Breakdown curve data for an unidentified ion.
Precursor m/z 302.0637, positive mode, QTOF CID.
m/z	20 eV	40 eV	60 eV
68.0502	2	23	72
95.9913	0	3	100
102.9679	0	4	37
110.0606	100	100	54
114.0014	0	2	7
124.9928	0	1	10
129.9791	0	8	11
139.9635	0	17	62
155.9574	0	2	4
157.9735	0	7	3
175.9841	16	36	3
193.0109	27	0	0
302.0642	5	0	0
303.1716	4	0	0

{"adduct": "[M+H]+", "formula": "C11H15N3O3S2", "smiles": "Cc1noc(C)c1CNCc1ccsc1S(N)(=O)=O"}
